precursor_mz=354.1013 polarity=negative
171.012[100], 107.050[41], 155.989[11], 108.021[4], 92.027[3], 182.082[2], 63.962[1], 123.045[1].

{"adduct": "[M-H]-", "formula": "C16H21NO6S", "rdbe": "7", "groups": "carboxylic acid; amide; sulfone; methoxy; benzene ring; pyrrolidine", "name": "(2R)-1-[3-(4-methoxybenzenesulfonyl)-2-methylpropanoyl]pyrrolidine-2-carboxylic acid", "smiles": "COc1ccc(S(=O)(=O)CC(C)C(=O)N2CCCC2C(=O)O)cc1", "instrument": "Bruker timsTOF Pro 2", "collision_energy": "40 eV", "ccs": "174.5"}
